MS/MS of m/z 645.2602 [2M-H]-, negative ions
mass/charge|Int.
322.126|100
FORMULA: C17H19F2NO3
FRAGMENTS: 322.126 C17H18F2NO3-
RDBE: 8
INSTRUMENT: Bruker timsTOF Pro 2
COLLISION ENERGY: 20 eV
CCS: 247.7
